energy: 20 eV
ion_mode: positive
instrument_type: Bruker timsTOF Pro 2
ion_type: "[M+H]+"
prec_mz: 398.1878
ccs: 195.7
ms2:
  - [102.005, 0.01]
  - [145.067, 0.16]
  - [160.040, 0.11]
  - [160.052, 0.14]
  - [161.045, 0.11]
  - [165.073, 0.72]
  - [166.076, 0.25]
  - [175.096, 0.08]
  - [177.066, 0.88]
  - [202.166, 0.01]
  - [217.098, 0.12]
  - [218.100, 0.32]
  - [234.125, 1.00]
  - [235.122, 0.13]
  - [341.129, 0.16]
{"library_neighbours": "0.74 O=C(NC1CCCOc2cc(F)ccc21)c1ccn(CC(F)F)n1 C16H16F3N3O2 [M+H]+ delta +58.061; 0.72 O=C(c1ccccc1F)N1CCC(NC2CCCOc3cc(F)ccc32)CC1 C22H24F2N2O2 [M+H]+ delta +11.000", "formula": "C22H24FN3O3", "rdbe": "12", "groups": "amide; urea; benzene ring; aryl fluoride", "smiles": "O=C(NCc1cccc(C(=O)NC2CC2)c1)NC1CCCOc2c(F)cccc21", "name": "N-cyclopropyl-3-({[(9-fluoro-2,3,4,5-tetrahydro-1-benzoxepin-5-yl)carbamoyl]amino}methyl)benzamide"}
